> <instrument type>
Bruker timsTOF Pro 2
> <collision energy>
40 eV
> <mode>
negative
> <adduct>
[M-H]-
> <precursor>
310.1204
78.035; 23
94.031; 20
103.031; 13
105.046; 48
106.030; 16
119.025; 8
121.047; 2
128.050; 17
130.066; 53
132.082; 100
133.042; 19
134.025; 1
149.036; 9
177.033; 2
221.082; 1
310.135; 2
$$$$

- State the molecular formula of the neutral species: C17H17N3O3
- Library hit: 2-hydroxy-N-[2-oxo-2-(1,2,3,4-tetrahydroquinolin-1-yl)ethyl]pyridine-3-carboxamide
- Structural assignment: O=C(NCC(=O)N1CCCc2ccccc21)c1cccnc1O
